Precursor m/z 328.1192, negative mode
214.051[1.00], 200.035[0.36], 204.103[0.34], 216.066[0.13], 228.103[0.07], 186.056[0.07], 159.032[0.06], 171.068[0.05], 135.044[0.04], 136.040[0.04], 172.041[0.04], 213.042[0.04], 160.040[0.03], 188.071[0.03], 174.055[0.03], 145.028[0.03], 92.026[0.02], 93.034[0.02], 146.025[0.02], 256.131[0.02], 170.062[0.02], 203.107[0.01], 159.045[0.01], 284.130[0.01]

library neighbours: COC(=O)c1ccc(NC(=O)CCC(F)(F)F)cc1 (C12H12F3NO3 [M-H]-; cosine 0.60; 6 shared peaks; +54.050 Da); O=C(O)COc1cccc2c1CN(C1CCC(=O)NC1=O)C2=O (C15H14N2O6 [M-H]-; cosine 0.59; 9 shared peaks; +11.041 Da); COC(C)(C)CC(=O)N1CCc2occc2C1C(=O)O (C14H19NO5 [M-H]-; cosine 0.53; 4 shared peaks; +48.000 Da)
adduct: [M-H]-
candidate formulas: C18H19NO5 (+0.5 ppm), C19H23NS2 (-2.2 ppm), C16H24FNOS2 (-5.6 ppm); 48 CHNOPSFCl formulas within 10 ppm
formula: C18H19NO5
fragments: 228.103 C14H14NO2-, 216.066 C12H10NO3-, 214.051 C12H8NO3-, 204.103 C12H14NO2-, 186.056 C11H8NO2-
groups: carboxylic acid; amide; benzene ring; furan
smiles: O=C(NCc1ccc(C(=O)O)o1)c1cccc(OC2CCCC2)c1
instrument: Bruker timsTOF Pro 2
collision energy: 40 eV
ccs: 198.7
